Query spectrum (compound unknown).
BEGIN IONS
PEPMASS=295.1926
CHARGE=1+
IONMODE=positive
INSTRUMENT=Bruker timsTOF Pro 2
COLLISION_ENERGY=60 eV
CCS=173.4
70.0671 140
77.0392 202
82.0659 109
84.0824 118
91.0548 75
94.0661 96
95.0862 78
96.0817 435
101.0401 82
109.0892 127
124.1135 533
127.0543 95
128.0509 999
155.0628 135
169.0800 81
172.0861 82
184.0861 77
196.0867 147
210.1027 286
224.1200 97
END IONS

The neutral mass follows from [M+H]+ as 295.1926 - 1.0073 = 294.1853 Da.
At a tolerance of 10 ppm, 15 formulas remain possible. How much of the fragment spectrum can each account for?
C15H23FN4O -0.9 ppm, 74%
C18H22N4 +3.0 ppm, 88%
C8H20F2N10 +4.3 ppm, 79%
Formula C18H22N4 matches the most product ion signal (+3.0 ppm, 10 rings plus double bonds).
How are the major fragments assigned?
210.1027 C13H12N3+, loss of C5H11N
196.0867 C12H10N3+, loss of C6H13N
124.1135 C8H14N+, loss of C10H9N3
96.0817 C6H10N+, loss of C12H13N3
77.0392 C6H5+, loss of C12H18N4; phenyl
Annotated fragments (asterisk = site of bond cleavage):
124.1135 *C1CCN(C2CC2)CC1
77.0392 *c1ccccc1
Candidate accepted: c1ccc(-c2cc(NC3CCN(C4CC4)CC3)ncn2)cc1, C18H22N4.
